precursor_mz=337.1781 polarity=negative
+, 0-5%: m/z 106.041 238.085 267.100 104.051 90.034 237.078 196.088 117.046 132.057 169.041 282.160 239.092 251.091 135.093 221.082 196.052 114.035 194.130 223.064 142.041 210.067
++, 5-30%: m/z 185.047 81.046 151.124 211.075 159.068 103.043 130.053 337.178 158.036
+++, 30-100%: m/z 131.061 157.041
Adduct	[M-H]-
Neutral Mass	338.1855
Formula	C18H22N6O
Smiles	CCC(CC)n1ncc(C(=O)Nc2cccc(-c3cn[nH]n3)c2)c1C
Instrument	Bruker timsTOF Pro 2
Collision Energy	40 eV
Ccs	184.5
